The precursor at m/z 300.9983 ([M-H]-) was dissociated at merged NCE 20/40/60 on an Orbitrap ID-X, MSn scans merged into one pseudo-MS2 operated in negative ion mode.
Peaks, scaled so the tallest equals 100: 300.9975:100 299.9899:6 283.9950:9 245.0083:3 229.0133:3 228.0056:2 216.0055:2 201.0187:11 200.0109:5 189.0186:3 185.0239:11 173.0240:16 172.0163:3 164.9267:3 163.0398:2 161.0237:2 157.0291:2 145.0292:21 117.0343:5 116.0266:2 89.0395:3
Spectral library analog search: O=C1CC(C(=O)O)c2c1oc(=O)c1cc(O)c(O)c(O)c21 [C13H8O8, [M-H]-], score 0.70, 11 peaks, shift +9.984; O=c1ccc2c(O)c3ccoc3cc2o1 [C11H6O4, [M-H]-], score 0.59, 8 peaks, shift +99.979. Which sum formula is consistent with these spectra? C14H6O8. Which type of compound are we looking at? Tannins / Hydrolyzable tannins. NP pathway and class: Shikimates and Phenylpropanoids / Phenolic acids (C6-C1) / Gallotannins. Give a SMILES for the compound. O=c1oc2c(O)c(O)cc3c(=O)oc4c(O)c(O)cc1c4c23. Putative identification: ellagic acid. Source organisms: Punica granatum, Rubus idaeus, Vitis vinifera, Terminalia chebula, among others.
